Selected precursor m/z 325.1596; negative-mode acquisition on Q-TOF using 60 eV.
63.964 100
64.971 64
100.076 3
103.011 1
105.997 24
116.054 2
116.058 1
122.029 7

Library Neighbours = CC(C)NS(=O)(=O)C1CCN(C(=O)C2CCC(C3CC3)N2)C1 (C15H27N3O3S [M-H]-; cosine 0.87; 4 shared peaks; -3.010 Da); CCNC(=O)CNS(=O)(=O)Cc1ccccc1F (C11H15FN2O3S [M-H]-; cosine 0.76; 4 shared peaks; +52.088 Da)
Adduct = [M-H]-
Neutral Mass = 326.1664
Formula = C16H26N2O3S
Smiles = CC(C)NS(=O)(=O)Cc1ccccc1CNC(=O)C(C)(C)C
